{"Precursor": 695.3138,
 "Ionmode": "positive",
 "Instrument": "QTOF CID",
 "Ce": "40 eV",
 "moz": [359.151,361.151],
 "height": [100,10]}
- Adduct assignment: [2M+Na]+
- What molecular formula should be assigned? C16H24N4O2S
- Major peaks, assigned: 359.151 C16H24N4NaO2S+
- Count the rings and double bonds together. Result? 7
